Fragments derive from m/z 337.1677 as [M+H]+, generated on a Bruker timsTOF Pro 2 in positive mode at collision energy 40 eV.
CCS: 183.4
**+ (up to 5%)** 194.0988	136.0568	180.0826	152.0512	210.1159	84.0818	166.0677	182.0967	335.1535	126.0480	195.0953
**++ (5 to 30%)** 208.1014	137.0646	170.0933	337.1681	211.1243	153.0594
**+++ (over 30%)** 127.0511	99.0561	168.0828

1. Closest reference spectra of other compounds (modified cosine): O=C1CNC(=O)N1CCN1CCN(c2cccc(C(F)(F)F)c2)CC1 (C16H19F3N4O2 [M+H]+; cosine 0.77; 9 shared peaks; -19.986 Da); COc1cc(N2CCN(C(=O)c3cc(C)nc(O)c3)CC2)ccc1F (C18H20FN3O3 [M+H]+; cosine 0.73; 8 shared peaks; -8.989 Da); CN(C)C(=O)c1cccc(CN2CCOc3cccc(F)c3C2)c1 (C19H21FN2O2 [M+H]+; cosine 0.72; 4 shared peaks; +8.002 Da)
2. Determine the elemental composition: C16H21FN4O3
3. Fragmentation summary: 211.1243 C11H16FN2O+, 208.1014 C11H13FN2O+, 194.0988 C11H13FNO+, 168.0828 C9H11FNO+, 99.0561 C4H7N2O+
4. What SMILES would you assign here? COc1cc(N2CCN(CCN3C(=O)CNC3=O)CC2)ccc1F
5. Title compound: 3-{2-[4-(4-fluoro-3-methoxyphenyl)piperazin-1-yl]ethyl}imidazolidine-2,4-dione
